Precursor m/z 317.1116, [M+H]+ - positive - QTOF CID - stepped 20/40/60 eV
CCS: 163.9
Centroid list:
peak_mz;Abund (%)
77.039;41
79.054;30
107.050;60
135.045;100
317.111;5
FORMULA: C14H15F3N2O3
SMILES: NC(=O)C1CN(C(=O)c2ccoc2C2CC2)CC1C(F)(F)F
NAME: (3S,4S)-1-(2-cyclopropylfuran-3-carbonyl)-4-(trifluoromethyl)pyrrolidine-3-carboxamide
